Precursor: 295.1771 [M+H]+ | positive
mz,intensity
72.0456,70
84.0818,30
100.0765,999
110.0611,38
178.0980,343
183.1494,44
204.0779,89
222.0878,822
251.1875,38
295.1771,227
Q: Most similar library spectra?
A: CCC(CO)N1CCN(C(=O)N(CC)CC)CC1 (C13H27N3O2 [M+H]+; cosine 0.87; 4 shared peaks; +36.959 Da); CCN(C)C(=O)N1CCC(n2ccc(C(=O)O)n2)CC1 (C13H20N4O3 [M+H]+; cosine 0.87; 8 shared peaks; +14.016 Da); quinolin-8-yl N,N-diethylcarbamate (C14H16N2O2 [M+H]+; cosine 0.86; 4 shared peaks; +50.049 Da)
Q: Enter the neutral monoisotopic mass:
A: 294.1692
Q: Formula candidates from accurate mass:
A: C11H23FN4O4 (-1.7 ppm), C14H22N4O3 (+2.2 ppm), C14H25ClF2N2 (+8.1 ppm), C11H26N4O3S (-9.3 ppm); 13 CHNOPSFCl formulas within 10 ppm
Q: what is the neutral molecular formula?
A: C14H22N4O3
Q: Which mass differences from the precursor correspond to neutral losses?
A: CO2 (carbon dioxide) to 251.1875, C4H11N (diethylamine) to 222.0878
Q: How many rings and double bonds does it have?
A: 6
Q: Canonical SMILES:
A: n1c(C(=O)O)ccn1C1CCN(C(=O)N(CC)CC)CC1
Q: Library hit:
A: 1-[1-(diethylcarbamoyl)piperidin-4-yl]-1H-pyrazole-3-carboxylic acid
Q: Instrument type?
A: Bruker timsTOF Pro 2
Q: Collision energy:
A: 20 eV
Q: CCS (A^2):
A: 163.4
